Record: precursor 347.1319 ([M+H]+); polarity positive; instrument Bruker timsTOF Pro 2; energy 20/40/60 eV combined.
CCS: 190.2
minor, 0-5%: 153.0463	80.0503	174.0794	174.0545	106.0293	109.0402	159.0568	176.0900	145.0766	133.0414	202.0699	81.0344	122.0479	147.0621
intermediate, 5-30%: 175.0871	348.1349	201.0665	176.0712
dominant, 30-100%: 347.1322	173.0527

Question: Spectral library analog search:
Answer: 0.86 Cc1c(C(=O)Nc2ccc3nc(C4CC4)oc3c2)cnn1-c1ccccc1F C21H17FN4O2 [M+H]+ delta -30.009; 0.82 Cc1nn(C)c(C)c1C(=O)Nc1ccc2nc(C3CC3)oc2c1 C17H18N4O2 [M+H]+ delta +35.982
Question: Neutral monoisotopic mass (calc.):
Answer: 346.1241
Question: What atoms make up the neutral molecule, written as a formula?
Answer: C17H16F2N4O2
Question: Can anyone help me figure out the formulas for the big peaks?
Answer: 201.0665 C11H9N2O2+; 175.0871 C10H11N2O+; 173.0527 C7H7F2N2O+; 153.0463 C7H6FN2O+
Question: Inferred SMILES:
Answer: Cc1nn(CC(F)F)cc1C(=O)Nc1ccc2nc(C3CC3)oc2c1
Question: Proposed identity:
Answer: N-(2-cyclopropyl-1,3-benzoxazol-6-yl)-1-(2,2-difluoroethyl)-3-methyl-1H-pyrazole-4-carboxamide
